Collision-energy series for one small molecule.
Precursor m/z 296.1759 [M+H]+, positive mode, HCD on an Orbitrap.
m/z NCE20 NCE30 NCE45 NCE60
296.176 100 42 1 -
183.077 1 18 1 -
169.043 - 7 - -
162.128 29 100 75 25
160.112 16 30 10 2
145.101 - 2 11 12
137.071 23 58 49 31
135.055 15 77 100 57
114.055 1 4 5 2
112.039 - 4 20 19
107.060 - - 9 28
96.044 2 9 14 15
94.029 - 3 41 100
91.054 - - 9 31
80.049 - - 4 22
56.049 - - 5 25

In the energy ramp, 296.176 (C18H22N3O+) starts as the base peak and 94.029 (C5H4NO+) ends as it.
Main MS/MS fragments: 162.128 C11H16N+, 160.112 C11H14N+, 145.101 C11H13+, 137.071 C7H9N2O+, 135.055 C7H7N2O+, 107.060 C6H7N2+, 96.044 C5H6NO+, 94.029 C5H4NO+. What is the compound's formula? C18H21N3O. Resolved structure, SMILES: Cc1ncc(C(=O)N2CCC(Cc3ccccc3)C2)c(C)n1.
